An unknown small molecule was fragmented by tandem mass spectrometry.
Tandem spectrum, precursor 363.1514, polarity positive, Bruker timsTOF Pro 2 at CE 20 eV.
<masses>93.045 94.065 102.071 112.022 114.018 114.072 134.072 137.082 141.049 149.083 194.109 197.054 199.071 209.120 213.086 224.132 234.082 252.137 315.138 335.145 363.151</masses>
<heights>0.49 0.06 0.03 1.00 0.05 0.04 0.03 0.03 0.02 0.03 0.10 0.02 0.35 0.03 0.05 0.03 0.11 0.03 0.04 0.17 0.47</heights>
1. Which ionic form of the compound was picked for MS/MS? [M+H]+
2. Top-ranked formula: C15H19FN8S
3. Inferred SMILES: c1cc(N(C)CC2CC(F)CN2Cc2scnc2C)nn2nnnc12
